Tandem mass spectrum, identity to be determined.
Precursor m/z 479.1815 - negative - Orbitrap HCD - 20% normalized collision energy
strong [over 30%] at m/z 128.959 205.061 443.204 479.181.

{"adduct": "[M+Cl]-", "neutral_mass": "444.2121", "formula": "C21H28N6O5", "rdbe": "11", "groups": "amide, nitro, urea, benzene ring, morpholine, pyrazole", "smiles": "CCC(NC(=O)Nc1cnn(CC(=O)N2CC(C)OC(C)C2)c1)c1cccc([N+](=O)[O-])c1"}
